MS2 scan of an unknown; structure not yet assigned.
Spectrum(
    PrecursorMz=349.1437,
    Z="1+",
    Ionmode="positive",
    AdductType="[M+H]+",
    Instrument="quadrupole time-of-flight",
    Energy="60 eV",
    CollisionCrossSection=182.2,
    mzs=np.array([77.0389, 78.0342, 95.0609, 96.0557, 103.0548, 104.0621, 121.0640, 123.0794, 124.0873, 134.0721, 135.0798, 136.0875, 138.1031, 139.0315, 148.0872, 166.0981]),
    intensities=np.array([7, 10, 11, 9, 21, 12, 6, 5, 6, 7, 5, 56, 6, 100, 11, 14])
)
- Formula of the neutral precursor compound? C17H21ClN4O2
- What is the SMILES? C(C(=O)NCC1CCOC1c1nnc(C)[nH]1)c1ccc(C)cc1Cl
- Identify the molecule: 2-(2-chloro-4-methylphenyl)-N-{[(2S,3S)-2-(5-methyl-4H-1,2,4-triazol-3-yl)oxolan-3-yl]methyl}acetamide
